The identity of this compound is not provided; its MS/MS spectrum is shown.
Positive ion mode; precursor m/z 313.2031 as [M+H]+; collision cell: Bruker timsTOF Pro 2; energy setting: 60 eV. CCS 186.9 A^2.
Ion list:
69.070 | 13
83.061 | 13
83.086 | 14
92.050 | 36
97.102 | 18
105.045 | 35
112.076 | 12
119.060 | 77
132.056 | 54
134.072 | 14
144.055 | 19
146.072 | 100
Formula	C18H24N4O
Smiles	N#Cc1ccc(N2CCN(C(=O)CC3CCCCC3)CC2)cn1
